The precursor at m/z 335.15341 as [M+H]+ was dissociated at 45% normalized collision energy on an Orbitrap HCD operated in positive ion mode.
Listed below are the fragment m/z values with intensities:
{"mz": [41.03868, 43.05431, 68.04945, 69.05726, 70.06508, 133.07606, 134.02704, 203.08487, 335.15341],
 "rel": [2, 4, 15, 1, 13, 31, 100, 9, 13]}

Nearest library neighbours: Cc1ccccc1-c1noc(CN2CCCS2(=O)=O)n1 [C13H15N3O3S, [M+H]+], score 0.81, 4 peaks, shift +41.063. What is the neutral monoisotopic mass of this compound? 334.1463. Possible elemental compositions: C16H22N4O2S (-0.6 ppm), C11H25F2N2O5P (-2.3 ppm), C13H20F2N4O4 (+2.6 ppm), C12H25ClF2N2O4 (-2.9 ppm), C15H26O6S (+3.4 ppm); 26 CHNOPSFCl formulas within 5 ppm. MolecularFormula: C16H22N4O2S. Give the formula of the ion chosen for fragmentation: C16H23N4O2S+. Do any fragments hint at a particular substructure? 70.06508 = pyrrolinium (proline/pyrrolidine immonium). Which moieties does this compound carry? sulfonamide, benzene ring, pyrrolidine, imidazole. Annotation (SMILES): Cc1nc2ccccc2n1C1CCN(S(=O)(=O)N2CCCC2)C1.
